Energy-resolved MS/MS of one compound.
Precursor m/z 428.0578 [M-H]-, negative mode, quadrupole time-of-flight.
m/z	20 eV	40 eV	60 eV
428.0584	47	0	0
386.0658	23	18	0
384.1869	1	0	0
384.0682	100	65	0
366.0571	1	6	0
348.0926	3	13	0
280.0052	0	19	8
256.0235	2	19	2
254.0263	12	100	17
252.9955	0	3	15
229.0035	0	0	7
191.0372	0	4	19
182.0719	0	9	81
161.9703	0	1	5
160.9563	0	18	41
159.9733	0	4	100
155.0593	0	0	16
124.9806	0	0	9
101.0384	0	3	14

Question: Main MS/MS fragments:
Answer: 384.0682 C20H16Cl2N3O-; 348.0926 C20H15ClN3O-; 280.0052 C12H8Cl2N3O-; 254.0263 C11H10Cl2N3-; 101.0384 C8H5-
Question: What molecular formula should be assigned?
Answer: C21H17Cl2N3O3
Question: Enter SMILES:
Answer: Cc1nn(-c2ccc(Cl)c(Cl)c2)c(NC(=O)C2Cc3ccccc3C(=O)O2)c1C
